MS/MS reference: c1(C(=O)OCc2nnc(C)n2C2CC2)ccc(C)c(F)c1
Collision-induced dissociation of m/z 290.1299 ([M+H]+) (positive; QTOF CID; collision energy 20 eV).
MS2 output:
96.056 : 59; 136.088 : 999; 137.041 : 118 = C8H6FO+; 232.089 : 34 = C12H11FN3O+;
290.131 : 887 = C15H17FN3O2+
